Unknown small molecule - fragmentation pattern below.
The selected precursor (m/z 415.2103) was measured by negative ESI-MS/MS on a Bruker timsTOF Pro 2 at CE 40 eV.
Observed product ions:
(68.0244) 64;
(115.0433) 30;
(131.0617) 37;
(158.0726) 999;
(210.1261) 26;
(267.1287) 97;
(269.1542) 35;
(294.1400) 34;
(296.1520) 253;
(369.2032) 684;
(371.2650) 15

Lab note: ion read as [M+HCOO]-, so M = 415.2103 - 44.9982 = 370.2121 Da.
Within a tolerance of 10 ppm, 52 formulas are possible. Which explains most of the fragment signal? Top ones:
C10H28FN10O2P +0.7 ppm, 98%
C19H26N6O2 +1.0 ppm, 99%
C19H34N2OS2 +2.3 ppm, 95%
C14H27ClN10 +3.3 ppm, 99%
C17H31N4O3P -3.5 ppm, 99%
In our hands C19H26N6O2 and C14H27ClN10 covered the product ions equally; we went with C19H26N6O2 (+1.0 ppm, RDBE 10).
Can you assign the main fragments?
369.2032 C19H25N6O2-, loss of formic acid from the adduct (CH2O2)
296.1520 C16H18N5O-, loss of C4H9NO3
158.0726 C9H8N3-, loss of C11H19N3O4
115.0433 C8H5N-, loss of C12H22N5O4
68.0244 C2H2N3-, loss of C18H25N3O4
Structural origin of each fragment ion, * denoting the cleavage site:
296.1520 *CN1CCC(NC(=O)c2ccc(-n3cncn3)c(C)c2)CC1
158.0726 *c1ccc(-n2cncn2)c(C)c1
68.0244 *n1cncn1
Name: N-{1-[(dimethylcarbamoyl)methyl]piperidin-4-yl}-3-methyl-4-(1H-1,2,4-triazol-1-yl)benzamide; Formula: C19H26N6O2; SMILES: Cc1cc(C(=O)NC2CCN(CC(=O)N(C)C)CC2)ccc1-n1cncn1
